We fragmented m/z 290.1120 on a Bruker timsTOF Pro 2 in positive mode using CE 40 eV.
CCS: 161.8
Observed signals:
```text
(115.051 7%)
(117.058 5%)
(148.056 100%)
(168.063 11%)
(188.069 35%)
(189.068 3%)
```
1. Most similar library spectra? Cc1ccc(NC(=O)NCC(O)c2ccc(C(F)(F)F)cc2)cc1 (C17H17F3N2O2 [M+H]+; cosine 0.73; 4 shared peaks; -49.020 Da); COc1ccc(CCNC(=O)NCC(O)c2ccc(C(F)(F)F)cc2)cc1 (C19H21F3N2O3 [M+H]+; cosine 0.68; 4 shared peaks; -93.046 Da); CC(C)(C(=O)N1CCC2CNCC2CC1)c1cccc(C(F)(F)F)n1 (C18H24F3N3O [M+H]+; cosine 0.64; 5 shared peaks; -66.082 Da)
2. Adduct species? [M+H]+
3. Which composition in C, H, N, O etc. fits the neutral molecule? C12H14F3N3O2
4. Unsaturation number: 6
5. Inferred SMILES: CNC(=O)NC(=O)CNc1ccccc1CC(F)(F)F
6. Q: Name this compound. 3-methyl-1-(2-{[2-(2,2,2-trifluoroethyl)phenyl]amino}acetyl)urea
